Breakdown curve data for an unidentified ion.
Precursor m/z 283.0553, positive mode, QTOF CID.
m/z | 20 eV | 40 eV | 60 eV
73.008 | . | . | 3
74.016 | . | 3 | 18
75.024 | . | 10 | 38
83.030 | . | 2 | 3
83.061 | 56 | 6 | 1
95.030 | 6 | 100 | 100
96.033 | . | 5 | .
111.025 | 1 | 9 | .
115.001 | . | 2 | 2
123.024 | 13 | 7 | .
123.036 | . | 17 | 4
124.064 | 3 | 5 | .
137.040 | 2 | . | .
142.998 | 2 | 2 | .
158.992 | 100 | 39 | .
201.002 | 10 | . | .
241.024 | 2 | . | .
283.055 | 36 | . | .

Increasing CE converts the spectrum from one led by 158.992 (C6H4FO2S+) to one led by 95.030 (C6H4F+).
ADDUCT: [M+H]+
FRAGMENTS: 158.992 C6H4FO2S+, 95.030 C6H4F+, 83.061 C4H7N2+, 74.016 C6H2+
FORMULA: C12H11FN2O3S
SMILES: O=S(=O)(Cc1nc(C2CC2)no1)c1ccccc1F
NAME: 3-cyclopropyl-5-[(2-fluorobenzenesulfonyl)methyl]-1,2,4-oxadiazole
